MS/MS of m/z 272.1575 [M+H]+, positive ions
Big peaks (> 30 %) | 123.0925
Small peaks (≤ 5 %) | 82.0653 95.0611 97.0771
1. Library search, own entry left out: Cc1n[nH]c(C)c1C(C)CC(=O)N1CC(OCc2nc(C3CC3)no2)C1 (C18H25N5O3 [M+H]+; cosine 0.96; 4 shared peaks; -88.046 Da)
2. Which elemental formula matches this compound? C13H19F2N3O
3. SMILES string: Cc1cc(C)n(C(C)C(=O)N(CC(F)F)C2CC2)n1
4. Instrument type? Bruker timsTOF Pro 2
5. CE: 40 eV
6. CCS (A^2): 156.7
